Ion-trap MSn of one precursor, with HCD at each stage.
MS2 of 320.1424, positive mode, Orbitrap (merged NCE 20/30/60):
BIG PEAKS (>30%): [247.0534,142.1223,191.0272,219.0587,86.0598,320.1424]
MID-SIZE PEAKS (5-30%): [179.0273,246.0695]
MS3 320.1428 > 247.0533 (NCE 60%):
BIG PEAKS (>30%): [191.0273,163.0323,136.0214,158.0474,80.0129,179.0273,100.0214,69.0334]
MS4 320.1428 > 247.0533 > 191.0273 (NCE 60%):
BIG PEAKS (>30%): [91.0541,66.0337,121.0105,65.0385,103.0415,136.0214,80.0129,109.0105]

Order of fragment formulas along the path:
C16H22N3O2S+ -(C4H11N)-> C12H11N2O2S+ -(C3H4O)-> C9H7N2OS+
Q: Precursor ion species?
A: [M+H]+
Q: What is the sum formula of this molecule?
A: C16H21N3O2S
Q: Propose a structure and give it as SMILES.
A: CCC(C)NC(=O)CCCn1nc(-c2cccs2)ccc1=O
